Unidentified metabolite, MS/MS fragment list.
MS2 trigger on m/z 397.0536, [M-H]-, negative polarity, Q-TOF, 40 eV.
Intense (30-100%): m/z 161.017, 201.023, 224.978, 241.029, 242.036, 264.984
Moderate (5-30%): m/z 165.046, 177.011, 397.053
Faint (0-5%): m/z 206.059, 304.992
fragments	224.978 C10H6ClO2S-, 161.017 C10H6Cl-
formula	C19H15ClN4O2S
rdbe	14
groups	aniline nitrogen, sulfonamide, benzene ring, aryl chloride
smiles	O=S(=O)(Nc1nncn1Cc1ccccc1)c1ccc(Cl)c2ccccc12
